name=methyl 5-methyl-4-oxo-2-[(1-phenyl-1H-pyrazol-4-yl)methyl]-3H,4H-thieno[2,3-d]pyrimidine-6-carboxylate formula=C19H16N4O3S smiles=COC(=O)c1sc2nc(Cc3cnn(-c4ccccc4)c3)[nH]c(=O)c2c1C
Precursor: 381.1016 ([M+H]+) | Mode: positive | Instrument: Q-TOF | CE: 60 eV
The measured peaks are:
│ peak_mz │ RA │
│ 77.039 │ 8 │
│ 110.006 │ 8 │
│ 128.050 │ 8 │
│ 130.066 │ 10 │
│ 152.017 │ 6 │
│ 157.077 │ 20 │
│ 165.012 │ 9 │
│ 177.996 │ 12 │
│ 195.023 │ 6 │
│ 210.023 │ 100 │
│ 231.023 │ 6 │
Ion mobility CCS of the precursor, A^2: 196.0
